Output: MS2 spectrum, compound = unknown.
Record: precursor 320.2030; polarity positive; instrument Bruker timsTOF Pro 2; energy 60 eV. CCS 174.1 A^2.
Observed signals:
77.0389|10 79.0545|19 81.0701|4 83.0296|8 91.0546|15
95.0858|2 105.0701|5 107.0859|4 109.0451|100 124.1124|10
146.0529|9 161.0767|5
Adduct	[M+H]+
Formula	C19H26FNO2
Smiles	CC(CC(=O)N1CC2CCC1C(CO)C2)Cc1cccc(F)c1
